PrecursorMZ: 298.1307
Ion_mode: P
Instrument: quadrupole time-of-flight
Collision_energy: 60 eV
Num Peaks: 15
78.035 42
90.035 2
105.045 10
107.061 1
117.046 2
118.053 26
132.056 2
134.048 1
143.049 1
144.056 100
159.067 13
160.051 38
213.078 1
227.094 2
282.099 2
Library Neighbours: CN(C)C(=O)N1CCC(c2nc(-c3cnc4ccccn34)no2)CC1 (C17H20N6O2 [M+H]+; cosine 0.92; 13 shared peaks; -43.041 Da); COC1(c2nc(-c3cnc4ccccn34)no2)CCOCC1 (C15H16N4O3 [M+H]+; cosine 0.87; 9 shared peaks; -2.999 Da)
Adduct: [M+H]+
Formula: C15H15N5O2
Groups: lactam; pyridine; imidazole
Smiles: CC1(c2nc(-c3cnc4ccccn34)no2)CCC(=O)NC1
